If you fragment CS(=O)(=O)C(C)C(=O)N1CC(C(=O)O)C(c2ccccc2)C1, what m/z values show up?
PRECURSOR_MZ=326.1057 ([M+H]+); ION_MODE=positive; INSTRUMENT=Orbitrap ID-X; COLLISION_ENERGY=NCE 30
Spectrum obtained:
strong (>30%): 146.0965 174.0916 229.1102
medium (5-30%): 62.9899 129.0699 145.0650 153.0217 157.0649 173.0838 201.1151 228.1022 247.1207
